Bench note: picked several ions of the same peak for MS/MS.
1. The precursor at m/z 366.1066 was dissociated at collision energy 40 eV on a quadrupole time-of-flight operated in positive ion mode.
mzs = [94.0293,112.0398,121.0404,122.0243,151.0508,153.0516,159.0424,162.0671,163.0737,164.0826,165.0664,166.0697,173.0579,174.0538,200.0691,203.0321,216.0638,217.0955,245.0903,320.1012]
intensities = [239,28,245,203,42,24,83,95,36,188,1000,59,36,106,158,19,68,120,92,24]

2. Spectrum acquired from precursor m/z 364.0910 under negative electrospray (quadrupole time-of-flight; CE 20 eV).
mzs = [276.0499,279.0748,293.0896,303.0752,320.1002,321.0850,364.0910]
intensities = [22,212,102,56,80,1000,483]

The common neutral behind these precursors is 365.0993 from 366.1066 as [M+H]+, 365.0983 from 364.0910 as [M-H]-.
What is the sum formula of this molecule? C17H14F3N3O3. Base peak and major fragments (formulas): from the [M-H]- precursor, 321.0850 C16H12F3N2O2-, 320.1002 C16H13F3N3O-, 303.0752 C16H10F3N2O-, 293.0896 C15H12F3N2O-, 279.0748 C14H10F3N2O-. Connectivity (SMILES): O=C1NCCN(C(=O)c2ncccc2O)C1c1ccc(C(F)(F)F)cc1.
